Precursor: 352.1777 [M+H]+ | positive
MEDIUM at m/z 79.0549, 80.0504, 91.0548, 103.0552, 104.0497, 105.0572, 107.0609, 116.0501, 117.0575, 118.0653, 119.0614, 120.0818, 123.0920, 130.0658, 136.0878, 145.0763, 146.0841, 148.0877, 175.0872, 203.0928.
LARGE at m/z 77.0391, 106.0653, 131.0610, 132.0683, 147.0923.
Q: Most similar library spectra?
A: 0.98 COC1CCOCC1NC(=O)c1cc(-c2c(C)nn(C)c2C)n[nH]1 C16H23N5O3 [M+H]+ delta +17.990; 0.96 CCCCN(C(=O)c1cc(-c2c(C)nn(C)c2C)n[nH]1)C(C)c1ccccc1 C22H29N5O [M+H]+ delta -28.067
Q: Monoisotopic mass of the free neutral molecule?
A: 351.1695
Q: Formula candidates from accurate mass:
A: C16H22FN5O3 (-0.7 ppm), C19H21N5O2 (+2.6 ppm), C11H25N7O4S (+4.4 ppm); 38 CHNOPSFCl formulas within 10 ppm
Q: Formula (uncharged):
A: C19H21N5O2
Q: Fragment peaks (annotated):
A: 203.0928 C10H11N4O+, 118.0653 C8H8N+, 106.0653 C7H8N+, 104.0497 C7H6N+, 103.0552 C8H7+, 91.0548 C7H7+, 79.0549 C6H7+, 77.0391 C6H5+
Q: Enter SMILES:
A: Cc1nn(C)c(C)c1-c1cc(C(=O)NC2COc3ccccc3C2)[nH]n1
Q: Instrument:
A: Bruker timsTOF Pro 2
Q: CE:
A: 60 eV
Q: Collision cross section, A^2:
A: 195.4
